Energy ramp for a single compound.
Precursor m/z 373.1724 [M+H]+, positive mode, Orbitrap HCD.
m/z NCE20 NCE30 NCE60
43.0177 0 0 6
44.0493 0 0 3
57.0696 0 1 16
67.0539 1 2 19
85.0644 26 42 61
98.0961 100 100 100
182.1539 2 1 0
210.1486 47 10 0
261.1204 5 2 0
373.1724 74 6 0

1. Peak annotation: 210.1486 C12H20NO2+; 98.0961 C6H12N+; 85.0644 C5H9O+; 67.0539 C5H7+; 57.0696 C4H9+
2. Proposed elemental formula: C18H23F3N2O3
3. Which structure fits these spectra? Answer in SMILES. FC(F)(F)c1cccc(OCC2CCN(C(=O)C3CCCCO3)CC2)n1
